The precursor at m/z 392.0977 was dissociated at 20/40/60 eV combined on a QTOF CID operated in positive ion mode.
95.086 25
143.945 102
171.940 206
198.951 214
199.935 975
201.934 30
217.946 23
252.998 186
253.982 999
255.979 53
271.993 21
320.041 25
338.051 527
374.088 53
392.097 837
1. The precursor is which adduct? [M+H]+
2. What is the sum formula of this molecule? C18H22BrN3O2
3. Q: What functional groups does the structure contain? amide; nitrile; pyridine; aryl bromide
4. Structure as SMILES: N#CC1CCC(CNC(=O)c2cc(Br)cnc2OCC2CC2)CC1
